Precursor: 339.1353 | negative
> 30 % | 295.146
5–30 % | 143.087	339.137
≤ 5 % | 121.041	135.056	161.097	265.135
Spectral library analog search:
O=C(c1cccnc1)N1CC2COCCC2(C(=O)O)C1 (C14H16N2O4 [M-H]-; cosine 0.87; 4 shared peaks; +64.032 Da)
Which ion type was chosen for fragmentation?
[M-H]-
Anyone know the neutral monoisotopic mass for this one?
340.1423
Neutral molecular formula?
C19H20N2O4
What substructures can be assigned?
carboxylic acid, amide, methoxy, benzene ring, pyridine
Structure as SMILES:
COc1ccc2c(c1)CCCC2CNC(=O)c1cccc(C(=O)O)n1
Record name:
6-{[(6-methoxy-1,2,3,4-tetrahydronaphthalen-1-yl)methyl]carbamoyl}pyridine-2-carboxylic acid
Which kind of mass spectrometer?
Bruker timsTOF Pro 2
Collision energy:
20 eV
CCS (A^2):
180.7
